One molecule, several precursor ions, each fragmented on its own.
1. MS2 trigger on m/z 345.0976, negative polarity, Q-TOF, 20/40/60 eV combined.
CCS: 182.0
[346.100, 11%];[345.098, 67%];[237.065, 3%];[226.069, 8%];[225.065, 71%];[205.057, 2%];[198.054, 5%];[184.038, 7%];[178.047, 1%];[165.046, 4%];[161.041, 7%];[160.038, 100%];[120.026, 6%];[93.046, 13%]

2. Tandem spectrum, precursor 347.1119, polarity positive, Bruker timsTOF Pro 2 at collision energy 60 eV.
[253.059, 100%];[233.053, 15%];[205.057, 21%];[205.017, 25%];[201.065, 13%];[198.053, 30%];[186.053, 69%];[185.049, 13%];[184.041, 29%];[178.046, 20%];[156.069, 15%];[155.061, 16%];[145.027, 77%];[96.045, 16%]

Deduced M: 346.1049 from 345.0976 as [M-H]-; 346.1046 from 347.1119 as [M+H]+.
1. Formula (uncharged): C17H13F3N4O
2. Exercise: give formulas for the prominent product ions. from the [M+H]+ precursor, 253.059 C12H8F3N2O+; 233.053 C12H7F2N2O+; 205.057 C11H7F2N2+; 156.069 C10H8N2+; 145.027 C7H4F3+
3. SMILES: Cc1c(C(=O)Nc2ccncc2)cnn1-c1cccc(C(F)(F)F)c1
